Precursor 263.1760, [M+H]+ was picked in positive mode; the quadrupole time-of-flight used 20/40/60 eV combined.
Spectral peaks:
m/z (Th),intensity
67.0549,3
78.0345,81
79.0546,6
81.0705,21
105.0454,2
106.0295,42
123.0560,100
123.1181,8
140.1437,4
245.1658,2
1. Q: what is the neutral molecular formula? C15H22N2O2
2. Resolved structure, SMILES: CC(CO)(NC(=O)c1ccccn1)C1CCCCC1
